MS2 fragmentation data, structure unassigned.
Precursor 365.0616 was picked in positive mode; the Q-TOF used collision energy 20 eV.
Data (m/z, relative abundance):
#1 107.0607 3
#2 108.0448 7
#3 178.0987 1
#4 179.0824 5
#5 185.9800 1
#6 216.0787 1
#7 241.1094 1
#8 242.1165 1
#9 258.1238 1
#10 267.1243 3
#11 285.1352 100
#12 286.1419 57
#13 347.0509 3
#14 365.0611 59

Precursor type [M+H]+; M(neutral) = 365.0616 - 1.0073 = 364.0543 Da.
Allowing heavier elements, C15H17BrN4O2 fits at +2.3 ppm (RDBE 9).
Key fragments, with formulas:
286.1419 C15H18N4O2+, loss of a bromine radical (Br)
285.1352 C15H17N4O2+, loss of hydrogen bromide (BrH)
179.0824 C9H11N2O2+, loss of C6H7BrN2
108.0448 C6H6NO+, loss of C9H12BrN3O
Answer: rac-(5R,7S)-N-[(3-bromopyridin-4-yl)methyl]-5,7-dimethyl-1H,4H,5H,7H-pyrano[3,4-c]pyrazole-3-carboxamide; C15H17BrN4O2; C1(C)OC(C)Cc2c(C(=O)NCc3ccncc3Br)n[nH]c21
